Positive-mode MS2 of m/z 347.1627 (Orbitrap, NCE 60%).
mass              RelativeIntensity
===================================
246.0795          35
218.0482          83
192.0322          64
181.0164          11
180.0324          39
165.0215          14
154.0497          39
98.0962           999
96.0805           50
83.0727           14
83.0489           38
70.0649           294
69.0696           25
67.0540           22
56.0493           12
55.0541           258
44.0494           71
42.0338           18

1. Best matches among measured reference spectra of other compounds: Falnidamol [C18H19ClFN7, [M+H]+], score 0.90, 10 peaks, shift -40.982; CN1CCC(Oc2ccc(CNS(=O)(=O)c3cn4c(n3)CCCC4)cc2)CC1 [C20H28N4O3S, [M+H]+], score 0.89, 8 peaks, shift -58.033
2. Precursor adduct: [M+H]+
3. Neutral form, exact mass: 346.1560
4. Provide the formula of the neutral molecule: C18H23ClN4O
5. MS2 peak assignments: 218.0482 C11H9ClN3+; 98.0962 C6H12N+; 70.0649 C4H8N+; 55.0541 C4H7+; 44.0494 C2H6N+
6. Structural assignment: Clc1cnc2nc(NC3CCN(CC4CCOC4)CC3)ccc2c1
